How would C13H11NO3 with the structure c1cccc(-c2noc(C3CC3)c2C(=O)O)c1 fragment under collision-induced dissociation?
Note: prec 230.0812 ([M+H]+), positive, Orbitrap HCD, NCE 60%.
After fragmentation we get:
peak 41.038 400;
peak 69.033 999;
peak 95.049 452
